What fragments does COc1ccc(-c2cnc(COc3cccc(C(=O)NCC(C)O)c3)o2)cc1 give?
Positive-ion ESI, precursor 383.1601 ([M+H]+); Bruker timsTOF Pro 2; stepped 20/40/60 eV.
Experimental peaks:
<peaks>
<ion productMz="118.042" int="0.05" annotation="C8H6O+"/>
<ion productMz="133.065" int="1.00"/>
<ion productMz="135.045" int="0.09" annotation="C8H7O2+"/>
<ion productMz="188.071" int="0.85" annotation="C11H10NO2+"/>
<ion productMz="308.092" int="0.30" annotation="C18H14NO4+"/>
<ion productMz="326.103" int="0.10"/>
<ion productMz="365.150" int="0.07" annotation="C21H21N2O4+"/>
<ion productMz="383.161" int="0.15" annotation="C21H23N2O5+"/>
</peaks>
